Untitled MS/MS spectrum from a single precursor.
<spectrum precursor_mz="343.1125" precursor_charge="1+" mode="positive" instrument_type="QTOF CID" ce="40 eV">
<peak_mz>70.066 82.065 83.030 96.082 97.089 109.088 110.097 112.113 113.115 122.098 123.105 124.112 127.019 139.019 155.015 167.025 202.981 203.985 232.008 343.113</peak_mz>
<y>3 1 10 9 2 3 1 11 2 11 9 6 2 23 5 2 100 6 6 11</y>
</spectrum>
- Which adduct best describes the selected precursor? [M+H]+
- What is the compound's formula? C15H19FN2O4S
- Molecular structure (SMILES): CN1CCC2(CC1)CCN2S(=O)(=O)c1ccc(C(=O)O)cc1F
